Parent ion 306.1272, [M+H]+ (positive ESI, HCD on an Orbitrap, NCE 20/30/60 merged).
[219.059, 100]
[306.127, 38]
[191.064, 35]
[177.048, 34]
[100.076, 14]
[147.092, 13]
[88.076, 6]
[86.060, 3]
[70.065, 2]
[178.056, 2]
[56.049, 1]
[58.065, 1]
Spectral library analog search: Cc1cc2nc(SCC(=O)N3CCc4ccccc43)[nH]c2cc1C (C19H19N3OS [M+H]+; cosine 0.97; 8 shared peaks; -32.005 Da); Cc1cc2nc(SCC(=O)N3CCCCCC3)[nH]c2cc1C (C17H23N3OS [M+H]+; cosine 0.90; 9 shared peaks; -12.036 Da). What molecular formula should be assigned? C15H19N3O2S. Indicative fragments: 100.076 = methylene-morpholinium. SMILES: Cc1ccc2[nH]c(SCC(=O)N3CCOCC3)nc2c1C.
